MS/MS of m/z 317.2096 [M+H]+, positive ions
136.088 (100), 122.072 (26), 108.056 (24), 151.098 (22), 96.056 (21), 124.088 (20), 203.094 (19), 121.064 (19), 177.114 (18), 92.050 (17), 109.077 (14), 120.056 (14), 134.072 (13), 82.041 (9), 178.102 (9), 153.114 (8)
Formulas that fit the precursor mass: C14H29N4O2P (-1.5 ppm), C8H26ClFN10 (+2.8 ppm), C18H27F3O (+2.9 ppm), C16H24N6O (+3.7 ppm), C20H28O3 (-4.8 ppm); 16 CHNOPSFCl formulas within 10 ppm. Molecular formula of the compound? C16H24N6O. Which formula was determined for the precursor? C16H25N6O+. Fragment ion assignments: 136.088 C7H10N3+, 122.072 C6H8N3+, 108.056 C5H6N3+. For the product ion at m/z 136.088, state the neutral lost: C9H15N3O. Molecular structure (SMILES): CCOc1cc(N2CCCC(c3nncn3C(C)C)C2)ncn1. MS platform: Bruker timsTOF Pro 2. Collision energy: 60 eV.
